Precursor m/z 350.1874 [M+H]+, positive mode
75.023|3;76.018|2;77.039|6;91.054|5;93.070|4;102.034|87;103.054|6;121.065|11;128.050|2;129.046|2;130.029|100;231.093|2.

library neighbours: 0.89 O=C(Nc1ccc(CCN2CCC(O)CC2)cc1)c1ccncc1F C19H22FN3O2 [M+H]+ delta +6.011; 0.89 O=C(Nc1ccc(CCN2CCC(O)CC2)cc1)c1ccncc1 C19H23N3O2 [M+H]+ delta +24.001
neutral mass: 349.1790
candidate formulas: C21H23N3O2 (+3.1 ppm), C11H21F2N9O2 (+4.3 ppm), C18H24F5N (-7.9 ppm); 38 CHNOPSFCl formulas within 10 ppm
formula: C21H23N3O2
precursor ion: C21H24N3O2+
fragments: 130.029 C8H4NO+; 103.054 C8H7+; 102.034 C7H4N+; 91.054 C7H7+; 77.039 C6H5+
diagnostic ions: 91.054 = benzyl/tropylium, 77.039 = phenyl
groups: amide; alcohol; tertiary amine; nitrile; benzene ring; piperidine
smiles: c1cc(C#N)ccc1C(=O)Nc1ccc(CCN2CCC(O)CC2)cc1
instrument: Bruker timsTOF Pro 2
collision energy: 60 eV
ccs: 196.8
